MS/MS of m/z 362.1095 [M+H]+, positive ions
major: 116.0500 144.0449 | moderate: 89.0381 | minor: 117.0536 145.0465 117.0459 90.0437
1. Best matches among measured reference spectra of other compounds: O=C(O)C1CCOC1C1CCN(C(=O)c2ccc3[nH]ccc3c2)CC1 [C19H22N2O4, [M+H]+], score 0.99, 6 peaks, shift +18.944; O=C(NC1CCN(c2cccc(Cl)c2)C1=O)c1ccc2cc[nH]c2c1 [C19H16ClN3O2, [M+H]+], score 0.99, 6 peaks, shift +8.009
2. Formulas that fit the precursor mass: C16H19N5OS2 (-2.4 ppm), C18H14F3N3O2 (-4.4 ppm), C15H18ClF2N3O3 (+4.8 ppm), C10H16ClF4N7O (-5.2 ppm), C10H21F2N5O3S2 (-8.8 ppm); 97 CHNOPSFCl formulas within 10 ppm
3. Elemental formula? C18H14F3N3O2
4. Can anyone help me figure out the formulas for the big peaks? 144.0449 C9H6NO+, 116.0500 C8H6N+, 89.0381 C7H5+
5. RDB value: 12
6. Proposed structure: O=C(Nc1ccccc1C(=O)NCC(F)(F)F)c1ccc2cc[nH]c2c1
7. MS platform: Bruker timsTOF Pro 2
8. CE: 60 eV
9. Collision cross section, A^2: 257.7
